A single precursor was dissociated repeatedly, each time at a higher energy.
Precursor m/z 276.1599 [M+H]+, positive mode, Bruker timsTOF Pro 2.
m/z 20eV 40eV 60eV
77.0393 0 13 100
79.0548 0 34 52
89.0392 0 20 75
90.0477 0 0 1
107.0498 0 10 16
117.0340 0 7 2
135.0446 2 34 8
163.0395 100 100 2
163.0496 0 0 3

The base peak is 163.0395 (C9H7O3+) when the collision energy is low and 77.0393 (C6H5+) when it is high.
1. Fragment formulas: 163.0395 C9H7O3+, 135.0446 C8H7O2+, 107.0498 C7H7O+, 89.0392 C7H5+, 79.0548 C6H7+, 77.0393 C6H5+
2. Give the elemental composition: C16H21NO3
3. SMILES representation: CC(C)CC1(NC(=O)c2cccc(CC(=O)O)c2)CC1
